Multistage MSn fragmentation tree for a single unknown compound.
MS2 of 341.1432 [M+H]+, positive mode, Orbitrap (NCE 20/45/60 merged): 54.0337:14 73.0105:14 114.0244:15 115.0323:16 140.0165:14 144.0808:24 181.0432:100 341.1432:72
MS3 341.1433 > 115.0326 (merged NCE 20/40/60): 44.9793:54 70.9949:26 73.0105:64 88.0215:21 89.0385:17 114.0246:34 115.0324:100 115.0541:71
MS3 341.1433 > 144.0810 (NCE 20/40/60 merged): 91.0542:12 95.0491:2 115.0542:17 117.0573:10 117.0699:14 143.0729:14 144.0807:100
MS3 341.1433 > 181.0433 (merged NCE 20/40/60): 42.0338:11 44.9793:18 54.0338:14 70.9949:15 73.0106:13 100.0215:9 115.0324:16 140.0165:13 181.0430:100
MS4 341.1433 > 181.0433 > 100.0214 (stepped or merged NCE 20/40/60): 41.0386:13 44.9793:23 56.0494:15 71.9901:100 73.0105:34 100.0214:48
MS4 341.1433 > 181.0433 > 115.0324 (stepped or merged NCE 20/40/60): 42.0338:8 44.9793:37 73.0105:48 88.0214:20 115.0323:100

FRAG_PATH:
C18H21N4OS+ -(C14H14N2O)-> C4H7N2S+
C18H21N4OS+ -(C8H11N3OS)-> C10H10N+
C18H21N4OS+ -(C10H12N2)-> C8H9N2OS+ -(C4H3NO)-> C4H6NS+
C18H21N4OS+ -(C10H12N2)-> C8H9N2OS+ -(C4H2O)-> C4H7N2S+
Top-ranked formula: C18H20N4OS. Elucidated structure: Cc1nc(NC2CC2)sc1C(=O)NCCc1c[nH]c2ccccc12.
